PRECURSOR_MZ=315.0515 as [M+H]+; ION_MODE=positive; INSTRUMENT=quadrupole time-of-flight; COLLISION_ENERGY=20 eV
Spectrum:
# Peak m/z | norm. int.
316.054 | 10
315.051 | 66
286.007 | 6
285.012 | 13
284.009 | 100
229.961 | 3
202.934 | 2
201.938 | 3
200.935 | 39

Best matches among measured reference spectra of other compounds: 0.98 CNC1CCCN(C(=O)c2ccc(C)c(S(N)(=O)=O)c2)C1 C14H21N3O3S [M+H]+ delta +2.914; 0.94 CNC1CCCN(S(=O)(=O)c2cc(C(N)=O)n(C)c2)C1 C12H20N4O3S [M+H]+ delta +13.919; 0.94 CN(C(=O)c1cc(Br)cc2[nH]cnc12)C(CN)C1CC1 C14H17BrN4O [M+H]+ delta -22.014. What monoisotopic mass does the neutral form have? 314.0430. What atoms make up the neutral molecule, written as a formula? C13H16BrFN2O. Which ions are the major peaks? 284.009 C12H12BrFNO+, 200.935 C7H3BrFO+. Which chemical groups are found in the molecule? amide; secondary amine; benzene ring; piperidine; aryl fluoride; aryl bromide. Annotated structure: CNC1CCCN(C(=O)c2cc(Br)ccc2F)C1.
